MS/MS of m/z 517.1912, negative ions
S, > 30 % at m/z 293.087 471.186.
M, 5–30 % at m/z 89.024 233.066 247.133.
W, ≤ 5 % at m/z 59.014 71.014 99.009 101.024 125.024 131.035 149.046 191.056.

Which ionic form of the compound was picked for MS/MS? [M+HCOO]-
Calculate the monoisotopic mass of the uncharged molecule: 472.1945
Give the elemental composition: C22H32O11
Major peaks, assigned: 471.186 C22H31O11-; 293.087 C11H17O9-; 247.133 C15H19O3-
Mass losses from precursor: CH2O2 (formic acid from the adduct) to 471.186
How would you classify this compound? Carbohydrates and carbohydrate conjugates
Elucidated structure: CC(C)=CCc1cc(OC2OC(COC3OCC(O)(CO)C3O)C(O)C(O)C2O)ccc1O
MS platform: Orbitrap ID-X
CE: NCE 15%
